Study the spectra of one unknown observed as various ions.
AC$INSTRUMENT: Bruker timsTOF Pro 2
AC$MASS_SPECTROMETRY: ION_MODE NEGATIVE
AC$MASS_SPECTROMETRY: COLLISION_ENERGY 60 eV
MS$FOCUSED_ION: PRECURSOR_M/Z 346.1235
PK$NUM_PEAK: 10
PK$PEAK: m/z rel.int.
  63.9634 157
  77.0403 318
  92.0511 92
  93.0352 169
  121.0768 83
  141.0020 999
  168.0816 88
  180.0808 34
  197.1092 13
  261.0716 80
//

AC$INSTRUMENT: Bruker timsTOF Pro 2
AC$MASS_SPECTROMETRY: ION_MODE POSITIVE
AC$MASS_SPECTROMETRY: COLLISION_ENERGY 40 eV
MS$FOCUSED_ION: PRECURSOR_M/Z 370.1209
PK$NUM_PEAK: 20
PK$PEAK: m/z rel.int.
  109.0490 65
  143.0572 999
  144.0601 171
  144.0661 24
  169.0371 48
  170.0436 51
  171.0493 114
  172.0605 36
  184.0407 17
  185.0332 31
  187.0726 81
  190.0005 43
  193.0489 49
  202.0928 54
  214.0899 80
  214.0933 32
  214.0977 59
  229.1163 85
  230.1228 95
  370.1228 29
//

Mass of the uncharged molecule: 347.1308 from 346.1235 as [M-H]-; 347.1317 from 370.1209 as [M+Na]+.
- Predicted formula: C17H21N3O3S
- What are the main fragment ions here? from the [M+Na]+ precursor, 214.0933 C10H13N3NaO+; 172.0605 C8H9N2NaO+; 170.0436 C8H7N2NaO+; 169.0371 C8H6N2NaO+; 143.0572 C7H8N2Na+
- SMILES: c1cccc(NS(=O)(=O)c2ccccc2)c1CNC(=O)NCCC
